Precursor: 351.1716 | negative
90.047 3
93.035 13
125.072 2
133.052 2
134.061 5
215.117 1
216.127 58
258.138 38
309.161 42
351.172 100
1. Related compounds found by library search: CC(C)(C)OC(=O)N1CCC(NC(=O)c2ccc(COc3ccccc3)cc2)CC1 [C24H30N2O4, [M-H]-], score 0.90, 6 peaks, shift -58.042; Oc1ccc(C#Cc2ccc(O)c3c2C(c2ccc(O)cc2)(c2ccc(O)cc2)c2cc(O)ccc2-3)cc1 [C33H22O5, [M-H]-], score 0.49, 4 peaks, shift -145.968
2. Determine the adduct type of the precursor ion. [M-H]-
3. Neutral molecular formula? C21H24N2O3
4. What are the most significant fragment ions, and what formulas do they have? 309.161 C19H21N2O2-; 258.138 C15H18N2O2-; 216.127 C13H16N2O-; 134.061 C8H8NO-; 93.035 C6H5O-; 90.047 C7H6-
5. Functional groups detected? amide; benzene ring; piperidine
6. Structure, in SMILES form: CC(=O)N1CCC(NC(=O)c2ccc(COc3ccccc3)cc2)CC1
7. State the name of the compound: N-(1-acetylpiperidin-4-yl)-4-(phenoxymethyl)benzamide
8. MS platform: Bruker timsTOF Pro 2
9. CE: stepped 20/40/60 eV
10. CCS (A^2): 200.7
